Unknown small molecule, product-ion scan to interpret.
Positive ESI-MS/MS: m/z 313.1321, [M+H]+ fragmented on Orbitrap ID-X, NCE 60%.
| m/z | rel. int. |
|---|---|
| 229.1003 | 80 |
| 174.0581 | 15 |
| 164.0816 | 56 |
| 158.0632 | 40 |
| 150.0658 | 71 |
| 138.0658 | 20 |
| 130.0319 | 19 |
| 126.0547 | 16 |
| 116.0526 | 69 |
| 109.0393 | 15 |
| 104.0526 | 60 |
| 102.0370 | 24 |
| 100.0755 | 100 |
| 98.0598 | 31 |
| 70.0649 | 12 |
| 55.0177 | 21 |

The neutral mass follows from [M+H]+ as 313.1321 - 1.0073 = 312.1248 Da.
A 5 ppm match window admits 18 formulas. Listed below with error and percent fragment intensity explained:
C8H21ClN8OS +0.2 ppm, 70%
C13H20N4O3S -2.5 ppm, 100%
C11H14F2N8O -3.3 ppm, 65%
C13H17FN4O4 +4.6 ppm, 55%
Of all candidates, C13H20N4O3S explains the product ions best (-2.5 ppm, RDBE 6).
The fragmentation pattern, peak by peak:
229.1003 C10H17N2O2S+, loss of C3H4N2O
150.0658 C7H8N3O+, loss of C6H13NO2S
116.0526 C5H10NS+, loss of C8H11N3O3
104.0526 C4H10NS+, loss of C9H11N3O3
100.0755 C5H10NO+, loss of C8H11N3O2S; methylene-morpholinium
For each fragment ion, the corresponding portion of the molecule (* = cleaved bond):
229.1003 *CN1CCOC(C(=O)N2CCSCC2)C1
150.0658 *CCN(C*)Cc1nnc(C)o1
104.0526 *N1CCSCC1
100.0755 *CN1CCOC(*)C1
Everything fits C1(C(=O)N2CCSCC2)CN(Cc2nnc(C)o2)CCO1, a C13H20N4O3S molecule.
